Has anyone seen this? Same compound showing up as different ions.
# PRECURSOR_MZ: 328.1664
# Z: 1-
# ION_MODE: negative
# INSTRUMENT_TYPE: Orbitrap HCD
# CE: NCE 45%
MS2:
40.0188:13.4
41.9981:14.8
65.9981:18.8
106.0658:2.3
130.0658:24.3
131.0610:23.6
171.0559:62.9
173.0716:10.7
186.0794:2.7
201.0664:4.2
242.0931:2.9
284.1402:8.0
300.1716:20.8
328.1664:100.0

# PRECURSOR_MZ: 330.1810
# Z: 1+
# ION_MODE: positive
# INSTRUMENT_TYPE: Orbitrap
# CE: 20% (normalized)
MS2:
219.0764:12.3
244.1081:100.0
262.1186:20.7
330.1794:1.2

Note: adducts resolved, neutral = 329.1737 from 328.1664 as [M-H]-; 329.1737 from 330.1810 as [M+H]+.
formula: C18H23N3O3
fragments: from the [M-H]- precursor, 300.1716 C17H22N3O2-; 171.0559 C10H7N2O-; 131.0610 C8H7N2-; 65.9981 C3NO-; 41.9981 CNO-
smiles: CCC1(C)COCCN1C(=O)c1cc(=O)n(-c2ccc(C)cc2)[nH]1
